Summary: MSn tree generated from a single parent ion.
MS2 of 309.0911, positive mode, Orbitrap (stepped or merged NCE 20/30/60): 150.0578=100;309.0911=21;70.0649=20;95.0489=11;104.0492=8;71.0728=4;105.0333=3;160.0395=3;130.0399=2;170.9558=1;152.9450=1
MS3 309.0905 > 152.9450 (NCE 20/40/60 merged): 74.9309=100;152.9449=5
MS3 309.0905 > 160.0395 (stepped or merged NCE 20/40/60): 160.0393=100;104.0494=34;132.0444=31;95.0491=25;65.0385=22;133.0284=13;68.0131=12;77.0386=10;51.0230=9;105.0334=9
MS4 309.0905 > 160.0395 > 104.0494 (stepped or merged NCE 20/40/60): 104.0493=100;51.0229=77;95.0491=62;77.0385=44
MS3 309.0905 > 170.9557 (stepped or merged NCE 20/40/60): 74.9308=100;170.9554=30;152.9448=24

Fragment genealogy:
C14H17N2O4S+ -(C5H11NO2S)-> C9H6NO2+ -(C2O2)-> C7H6N+
Adduct: [M+H]+
Formula: C14H16N2O4S
Smiles: CS(=O)(=O)C1CCN(C(=O)Cc2noc3ccccc23)C1
Name: 2-(1,2-benzoxazol-3-yl)-1-(3-methanesulfonylpyrrolidin-1-yl)ethan-1-one
